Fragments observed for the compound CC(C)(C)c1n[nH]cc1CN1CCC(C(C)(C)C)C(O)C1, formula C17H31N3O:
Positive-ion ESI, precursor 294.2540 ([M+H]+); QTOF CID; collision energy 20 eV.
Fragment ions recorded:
mz[122.0845]=2
mz[137.1081]=100
mz[140.1441]=5
mz[158.1546]=98
mz[294.2545]=35
